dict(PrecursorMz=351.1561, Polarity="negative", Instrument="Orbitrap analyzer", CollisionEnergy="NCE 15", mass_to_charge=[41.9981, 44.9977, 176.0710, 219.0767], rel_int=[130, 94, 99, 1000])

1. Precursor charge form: [M+HCOO]-
2. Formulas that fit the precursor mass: C16H22N2O4 (-0.2 ppm), C16H28ClFS (-1.7 ppm), C9H22N8O2S (-2.4 ppm), C10H23N6O3P (+3.2 ppm), C9H19FN8O3 (+4.8 ppm); 12 CHNOPSFCl formulas within 5 ppm
3. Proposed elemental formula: C16H22N2O4
4. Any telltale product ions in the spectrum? 41.9981 = cyanate
5. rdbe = 7
6. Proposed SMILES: N(C(=O)OC1CCCC1)C(Cc1ccccc1)C(O)C(N)=O
